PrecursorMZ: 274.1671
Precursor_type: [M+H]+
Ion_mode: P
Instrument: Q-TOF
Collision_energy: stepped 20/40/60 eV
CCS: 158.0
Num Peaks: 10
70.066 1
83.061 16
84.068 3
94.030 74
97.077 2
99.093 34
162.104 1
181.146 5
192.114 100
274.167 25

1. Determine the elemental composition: C14H19N5O
2. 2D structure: CN1CCN(C(=O)c2cc[nH]c2)CC1c1nccn1C
